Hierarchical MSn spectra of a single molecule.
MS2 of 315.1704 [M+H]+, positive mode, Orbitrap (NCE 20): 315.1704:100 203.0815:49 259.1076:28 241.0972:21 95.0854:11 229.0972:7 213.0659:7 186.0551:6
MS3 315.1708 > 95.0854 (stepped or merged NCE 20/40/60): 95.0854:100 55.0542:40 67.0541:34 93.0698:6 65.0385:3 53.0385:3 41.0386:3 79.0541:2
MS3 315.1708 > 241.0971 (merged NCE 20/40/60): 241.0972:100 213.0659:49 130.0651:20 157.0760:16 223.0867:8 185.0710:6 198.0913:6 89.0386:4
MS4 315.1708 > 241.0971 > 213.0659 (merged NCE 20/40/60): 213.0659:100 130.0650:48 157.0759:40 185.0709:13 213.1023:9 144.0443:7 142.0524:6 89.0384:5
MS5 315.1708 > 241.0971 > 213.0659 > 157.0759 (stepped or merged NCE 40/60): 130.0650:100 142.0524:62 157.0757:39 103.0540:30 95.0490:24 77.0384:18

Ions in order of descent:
C18H23N2O3+ -(C11H12N2O3)-> C7H11+
C18H23N2O3+ -(C4H10O)-> C14H13N2O2+ -(C2H4)-> C12H9N2O2+ -(C2O2)-> C10H9N2+
Formula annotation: C18H22N2O3
Which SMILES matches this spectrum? Cn1c(=O)cc(C(=O)NC2CCOC(C)(C)C2)c2ccccc21
